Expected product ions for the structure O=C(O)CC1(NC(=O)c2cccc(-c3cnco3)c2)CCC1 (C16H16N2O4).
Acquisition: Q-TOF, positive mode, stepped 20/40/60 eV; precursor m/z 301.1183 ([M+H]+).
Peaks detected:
172.041: 1.00 C10H6NO2+, 89.039: 0.52 C7H5+, 241.097: 0.25 C14H13N2O2+, 144.045: 0.23 C9H6NO+, 95.050: 0.20 C6H7O+, 283.109: 0.20 C16H15N2O3+, 116.050: 0.17 C8H6N+, 189.067: 0.17 C10H9N2O2+, 117.035: 0.07, 190.052: 0.06 C10H8NO3+, 91.055: 0.04, 70.065: 0.03 C4H8N+, 67.018: 0.03 C4H3O+, 301.119: 0.03 C16H17N2O4+, 146.061: 0.03 C9H8NO+
CCS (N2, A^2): 171.4
